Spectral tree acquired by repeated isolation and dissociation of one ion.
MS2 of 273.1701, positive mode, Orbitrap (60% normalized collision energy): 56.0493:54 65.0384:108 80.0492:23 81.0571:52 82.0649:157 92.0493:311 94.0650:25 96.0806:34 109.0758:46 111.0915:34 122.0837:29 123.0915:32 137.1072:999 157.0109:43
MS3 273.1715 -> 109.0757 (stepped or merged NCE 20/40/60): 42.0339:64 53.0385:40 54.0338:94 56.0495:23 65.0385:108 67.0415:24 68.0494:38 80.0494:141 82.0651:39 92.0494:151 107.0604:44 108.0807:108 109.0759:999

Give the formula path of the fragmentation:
C15H21N4O+ -(C9H12N2O)-> C6H9N2+
Question: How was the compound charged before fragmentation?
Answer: [M+H]+
Question: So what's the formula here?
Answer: C15H20N4O
Question: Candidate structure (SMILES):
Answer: Cc1nn(C)c(C)c1C(C)C(=O)NCc1cccnc1
